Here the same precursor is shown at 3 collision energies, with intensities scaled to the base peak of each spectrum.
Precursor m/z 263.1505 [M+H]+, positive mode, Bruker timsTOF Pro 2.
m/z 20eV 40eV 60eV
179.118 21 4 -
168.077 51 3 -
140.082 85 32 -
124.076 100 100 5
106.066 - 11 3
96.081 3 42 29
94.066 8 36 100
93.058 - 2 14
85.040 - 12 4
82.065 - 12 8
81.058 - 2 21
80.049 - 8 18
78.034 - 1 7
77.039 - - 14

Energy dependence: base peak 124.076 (C7H10NO+) at low CE -> 94.066 (C6H8N+) at high CE.
Formula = C13H18N4O2
Smiles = Cc1nnc(CN2CCOCC2c2cccn2C)o1
